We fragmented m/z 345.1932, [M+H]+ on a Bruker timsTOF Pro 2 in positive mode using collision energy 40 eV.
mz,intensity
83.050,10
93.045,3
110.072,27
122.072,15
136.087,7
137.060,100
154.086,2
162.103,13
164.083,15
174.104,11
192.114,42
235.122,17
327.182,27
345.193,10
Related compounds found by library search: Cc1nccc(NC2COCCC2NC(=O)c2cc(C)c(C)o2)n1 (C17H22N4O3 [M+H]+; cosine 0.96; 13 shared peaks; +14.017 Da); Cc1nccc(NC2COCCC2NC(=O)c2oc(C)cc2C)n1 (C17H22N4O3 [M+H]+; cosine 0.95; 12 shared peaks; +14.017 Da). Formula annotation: C18H24N4O3. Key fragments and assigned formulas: 327.182 C18H23N4O2+, 192.114 C10H14N3O+, 137.060 C8H9O2+. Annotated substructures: amide; furan; pyrimidine. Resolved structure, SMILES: CCc1oc(C(=O)NC2CCOCC2Nc2ccnc(C)n2)cc1C.
